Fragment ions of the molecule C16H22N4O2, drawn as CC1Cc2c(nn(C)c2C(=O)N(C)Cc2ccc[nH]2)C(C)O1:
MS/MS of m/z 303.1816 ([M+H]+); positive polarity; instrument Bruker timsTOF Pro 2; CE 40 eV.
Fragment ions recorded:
> 30 %	121.0768 [C7H9N2+],123.0926 [C7H11N2+],149.0721 [C8H9N2O+],180.1139 [C9H14N3O+],224.1400 [C11H18N3O2+]
5–30 %	80.0504 [C5H6N+],94.0657 [C6H8N+],95.0610 [C5H7N2+],123.0558 [C6H7N2O+],151.0872 [C8H11N2O+],152.0828 [C7H10N3O+],167.1187 [C9H15N2O+]
≤ 5 %	93.0447 [C5H5N2+],93.0582 [C6H7N+],149.1089 [C9H13N2+],152.1189 [C8H14N3+]
Ion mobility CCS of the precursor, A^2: 172.8
